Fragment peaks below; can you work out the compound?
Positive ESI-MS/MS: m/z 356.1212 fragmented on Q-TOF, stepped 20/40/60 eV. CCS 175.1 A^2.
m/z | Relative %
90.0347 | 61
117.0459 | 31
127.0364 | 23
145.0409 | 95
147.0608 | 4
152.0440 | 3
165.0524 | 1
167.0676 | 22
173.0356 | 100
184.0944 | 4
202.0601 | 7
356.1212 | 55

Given [M+H]+, one obtains M = 356.1212 - 1.0073 = 355.1139 Da.
At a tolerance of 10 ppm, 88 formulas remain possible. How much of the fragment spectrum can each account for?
C12H15F2N9S 0.0 ppm, 100%
C14H13N9O3 -0.6 ppm, 100%
C16H16F3N3O3 -1.3 ppm, 100%
C19H15F2N3O2 +1.9 ppm, 100%
Same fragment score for C19H15F2N3O2 and C14H13N9O3; reported formula C19H15F2N3O2 (error +1.9 ppm, RDBE 13).
Diagnostic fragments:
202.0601 C10H8N3O2+, loss of C9H8F2
173.0356 C9H5N2O2+, loss of C10H11F2N
167.0676 C10H9F2+, loss of C9H7N3O2
147.0608 C10H8F+, loss of C9H8FN3O2
127.0364 C7H5F2+, loss of C12H11N3O2
Fragment-to-structure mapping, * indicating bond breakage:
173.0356 *C(=O)c1n[nH]c(=O)c2ccccc12
167.0676 *CC(C*)Cc1ccc(F)c(F)c1
127.0364 *Cc1ccc(F)c(F)c1
Final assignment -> 4-{3-[(3,4-difluorophenyl)methyl]azetidine-1-carbonyl}-1,2-dihydrophthalazin-1-one, C19H15F2N3O2, O=C(c1n[nH]c(=O)c2ccccc12)N1CC(Cc2ccc(F)c(F)c2)C1
